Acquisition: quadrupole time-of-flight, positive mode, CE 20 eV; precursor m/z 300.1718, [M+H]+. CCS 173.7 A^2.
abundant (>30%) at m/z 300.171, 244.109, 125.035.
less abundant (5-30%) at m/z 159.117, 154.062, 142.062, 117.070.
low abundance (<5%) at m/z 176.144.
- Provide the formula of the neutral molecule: C17H21N3O2
- Connectivity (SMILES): Cn1nc(C(=O)N2CC(c3ccccc3)CC2(C)C)cc1O
- State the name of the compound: 3-(2,2-dimethyl-4-phenylpyrrolidine-1-carbonyl)-1-methyl-1H-pyrazol-5-ol
